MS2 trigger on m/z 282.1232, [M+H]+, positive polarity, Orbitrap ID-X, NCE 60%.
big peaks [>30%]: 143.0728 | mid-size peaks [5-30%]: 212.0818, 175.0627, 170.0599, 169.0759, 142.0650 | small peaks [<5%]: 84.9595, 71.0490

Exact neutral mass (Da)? 281.1164. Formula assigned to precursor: C16H16N3O2+. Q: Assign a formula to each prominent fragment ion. 212.0818 C12H10N3O+; 143.0728 C10H9N+; 142.0650 C10H8N+. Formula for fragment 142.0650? C10H8N+. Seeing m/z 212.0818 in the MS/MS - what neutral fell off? C4H6O. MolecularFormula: C16H15N3O2. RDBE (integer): 11. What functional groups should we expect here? benzene ring, pyridine. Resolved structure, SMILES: Cc1ccnc2ccc(-c3nc(C4CCCO4)no3)cc12.
